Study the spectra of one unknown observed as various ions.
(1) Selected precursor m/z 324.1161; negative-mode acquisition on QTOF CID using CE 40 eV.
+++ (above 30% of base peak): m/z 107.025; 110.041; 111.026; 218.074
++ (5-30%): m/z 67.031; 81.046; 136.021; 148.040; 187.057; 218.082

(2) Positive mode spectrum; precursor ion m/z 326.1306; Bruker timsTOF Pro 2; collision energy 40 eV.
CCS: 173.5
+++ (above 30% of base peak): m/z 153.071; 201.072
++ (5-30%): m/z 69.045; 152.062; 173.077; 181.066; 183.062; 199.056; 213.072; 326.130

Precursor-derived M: 325.1234 from 324.1161 as [M-H]-; 325.1233 from 326.1306 as [M+H]+.
1. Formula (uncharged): C18H16FN3O2
2. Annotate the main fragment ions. from the [M+H]+ precursor, 201.072 C13H10FO+; 199.056 C13H8FO+; 183.062 C13H8F+; 173.077 C12H10F+; 69.045 C3H5N2+
3. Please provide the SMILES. c1ccc(F)c(Oc2ccccc2CNC(=O)Cn2ccnc2)c1
